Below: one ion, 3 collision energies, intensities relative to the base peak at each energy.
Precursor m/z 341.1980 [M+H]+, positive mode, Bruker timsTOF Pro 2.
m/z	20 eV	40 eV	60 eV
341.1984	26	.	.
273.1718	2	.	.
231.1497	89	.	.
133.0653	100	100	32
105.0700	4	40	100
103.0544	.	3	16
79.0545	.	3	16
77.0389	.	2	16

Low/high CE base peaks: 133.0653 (C9H9O+) / 105.0700 (C8H9+).
{"fragments": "231.1497 C14H19N2O+; 133.0653 C9H9O+; 105.0700 C8H9+; 103.0544 C8H7+; 77.0389 C6H5+", "formula": "C19H24N4O2", "smiles": "Cc1cccc(C(=O)N2CCN(Cc3noc(C4CC4)n3)CC2)c1C"}
